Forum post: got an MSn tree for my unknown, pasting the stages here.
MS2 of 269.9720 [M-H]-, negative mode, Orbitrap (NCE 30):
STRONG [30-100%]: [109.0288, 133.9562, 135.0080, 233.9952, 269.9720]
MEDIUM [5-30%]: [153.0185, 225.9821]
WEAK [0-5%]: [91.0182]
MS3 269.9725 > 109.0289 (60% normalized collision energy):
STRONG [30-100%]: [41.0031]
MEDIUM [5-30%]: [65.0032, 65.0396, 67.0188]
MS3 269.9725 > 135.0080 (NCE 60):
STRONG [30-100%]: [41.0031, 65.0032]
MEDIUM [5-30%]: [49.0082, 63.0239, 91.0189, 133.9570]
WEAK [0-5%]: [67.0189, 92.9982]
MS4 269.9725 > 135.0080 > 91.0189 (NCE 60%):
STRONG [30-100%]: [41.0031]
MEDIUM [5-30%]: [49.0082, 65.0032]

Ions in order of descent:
C11H6Cl2NO3- -(C5HCl2NO)-> C6H5O2-
C11H6Cl2NO3- -(C4H3Cl2N)-> C7H3O3- -(CO2)-> C6H3O-
Which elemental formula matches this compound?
C11H7Cl2NO3
NP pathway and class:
Alkaloids > Proline alkaloids
Any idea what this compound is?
Pyoluteorin
Which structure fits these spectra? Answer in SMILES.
O=C(c1cc(Cl)c(Cl)[nH]1)c1c(O)cccc1O
